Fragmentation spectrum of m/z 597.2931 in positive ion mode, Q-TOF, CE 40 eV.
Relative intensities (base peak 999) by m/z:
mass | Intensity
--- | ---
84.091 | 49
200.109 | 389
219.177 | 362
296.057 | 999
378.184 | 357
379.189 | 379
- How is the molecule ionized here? [2M+Na]+
- Proposed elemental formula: C17H21NO3
- Which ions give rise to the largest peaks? 200.109 C13H14NO+
- Functional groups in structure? methoxy; benzene ring
- Propose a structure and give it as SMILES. COCCc1ccc(OCc2noc3c2CCCC3)cc1
- Identify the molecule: 3-{[4-(2-methoxyethyl)phenoxy]methyl}-4,5,6,7-tetrahydro-1,2-benzoxazole
